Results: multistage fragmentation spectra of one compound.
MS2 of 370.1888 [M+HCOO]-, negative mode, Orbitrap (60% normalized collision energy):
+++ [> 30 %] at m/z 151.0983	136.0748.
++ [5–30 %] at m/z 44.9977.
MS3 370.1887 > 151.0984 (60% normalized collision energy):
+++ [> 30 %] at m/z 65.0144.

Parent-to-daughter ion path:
C19H24N5O3- -(C12H13NO3)-> C7H11N4-
{"formula": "C18H23N5O", "smiles": "Cc1cc(NC(=O)NC2Cc3ccccc3C2C)c(N(C)C)nn1"}
